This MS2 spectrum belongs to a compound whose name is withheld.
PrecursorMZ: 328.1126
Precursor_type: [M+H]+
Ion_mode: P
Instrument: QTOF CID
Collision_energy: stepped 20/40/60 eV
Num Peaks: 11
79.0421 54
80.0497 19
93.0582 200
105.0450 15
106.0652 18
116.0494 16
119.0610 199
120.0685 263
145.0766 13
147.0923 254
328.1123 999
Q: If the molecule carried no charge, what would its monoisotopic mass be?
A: 327.1041
Q: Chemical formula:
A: C17H17N3O2S
Q: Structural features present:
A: nitrile, sulfonamide, benzene ring, pyridine, pyrrolidine
Q: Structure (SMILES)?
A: N#Cc1cccc(CS(=O)(=O)N2CCCC2c2ccncc2)c1
